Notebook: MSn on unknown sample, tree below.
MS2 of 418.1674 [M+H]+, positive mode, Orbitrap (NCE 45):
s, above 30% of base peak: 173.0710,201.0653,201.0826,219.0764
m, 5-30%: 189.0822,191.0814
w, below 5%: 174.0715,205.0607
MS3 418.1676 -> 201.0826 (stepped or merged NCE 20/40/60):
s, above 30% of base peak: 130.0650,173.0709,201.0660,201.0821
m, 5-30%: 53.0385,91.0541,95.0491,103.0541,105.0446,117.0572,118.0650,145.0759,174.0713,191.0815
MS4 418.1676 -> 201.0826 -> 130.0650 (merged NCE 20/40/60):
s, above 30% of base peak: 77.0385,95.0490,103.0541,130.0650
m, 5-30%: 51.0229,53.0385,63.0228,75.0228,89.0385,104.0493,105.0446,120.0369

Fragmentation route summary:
C23H21FN5O2+ -(C11H11N3O2)-> C12H10FN2+ -(C3H2FN)-> C9H8N+
Top-ranked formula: C23H20FN5O2. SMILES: Cc1c[nH]c(=O)n1-c1cccc(C(=O)N2CCc3c(ncn3-c3ccc(F)cc3)C2)c1.
